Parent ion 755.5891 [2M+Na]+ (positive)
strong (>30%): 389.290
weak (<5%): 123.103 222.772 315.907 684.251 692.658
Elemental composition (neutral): C20H38N4O2
What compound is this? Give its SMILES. CCCN(CC)CC(C)NC(=O)C1CCCN(C(=O)NC2CCCC2)C1
Which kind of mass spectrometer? Bruker timsTOF Pro 2
CE: 40 eV
Collision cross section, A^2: 281.2
